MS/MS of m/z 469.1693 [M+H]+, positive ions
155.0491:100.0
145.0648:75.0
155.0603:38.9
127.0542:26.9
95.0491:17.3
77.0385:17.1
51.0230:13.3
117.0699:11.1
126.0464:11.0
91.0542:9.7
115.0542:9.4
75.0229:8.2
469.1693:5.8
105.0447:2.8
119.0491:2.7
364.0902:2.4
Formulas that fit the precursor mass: C27H24N4O2S (+0.1 ppm), C11H30ClFN10O3S2 (+0.8 ppm), C35H20N2 (-1.3 ppm), C18H33ClN4O4S2 (-2.5 ppm), C16H32ClF2N2O7P (+3.5 ppm); 158 CHNOPSFCl formulas within 5 ppm. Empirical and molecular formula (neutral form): C27H24N4O2S. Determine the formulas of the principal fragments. 155.0491 C11H7O+, 127.0542 C10H7+, 77.0385 C6H5+. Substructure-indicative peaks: 77.0385 = phenyl. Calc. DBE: 18. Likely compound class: Naphthalenecarboxylic acids and derivatives. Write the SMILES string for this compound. O=C(Nc1ccccc1-c1cn2c(CN3CCC(O)C3)csc2n1)c1ccc2ccccc2c1. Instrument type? Orbitrap ID-X, MSn scans merged into one pseudo-MS2. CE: merged NCE 20/40/45/60.
